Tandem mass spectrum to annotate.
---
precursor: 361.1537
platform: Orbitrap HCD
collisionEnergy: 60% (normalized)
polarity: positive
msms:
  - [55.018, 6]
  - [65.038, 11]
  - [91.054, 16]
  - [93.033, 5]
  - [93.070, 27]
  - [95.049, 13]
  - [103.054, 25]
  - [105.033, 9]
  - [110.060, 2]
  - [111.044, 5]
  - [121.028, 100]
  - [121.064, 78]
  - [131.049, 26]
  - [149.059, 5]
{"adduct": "[M+H]+", "neutral_mass": "360.1474", "precursor_ion": "C22H21N2O3+", "fragments": "121.064 C8H9O+; 121.028 C7H5O2+; 93.070 C7H9+", "diagnostic_ions": "105.033 = benzoyl", "formula": "C22H20N2O3", "rdbe": "14", "groups": "amide; benzene ring", "smiles": "CCOc1ccccc1C(=O)Nc1cccc(NC(=O)c2ccccc2)c1"}
